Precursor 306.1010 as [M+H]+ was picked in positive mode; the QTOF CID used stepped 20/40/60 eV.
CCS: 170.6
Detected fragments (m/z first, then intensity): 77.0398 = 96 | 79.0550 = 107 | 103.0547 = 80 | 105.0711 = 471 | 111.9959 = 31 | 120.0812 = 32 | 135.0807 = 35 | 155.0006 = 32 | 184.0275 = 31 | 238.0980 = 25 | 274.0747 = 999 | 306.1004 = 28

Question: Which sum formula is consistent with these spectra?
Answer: C15H16ClN3O2
Question: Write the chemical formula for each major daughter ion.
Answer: 274.0747 C14H13ClN3O+, 105.0711 C8H9+, 103.0547 C8H7+, 79.0550 C6H7+, 77.0398 C6H5+
Question: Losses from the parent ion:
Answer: CH4O (methanol) to 274.0747
Question: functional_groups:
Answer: amide, methoxy, benzene ring, pyridine, aryl chloride
Question: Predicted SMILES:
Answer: COCc1cccc(CNc2ncc(C(N)=O)cc2Cl)c1
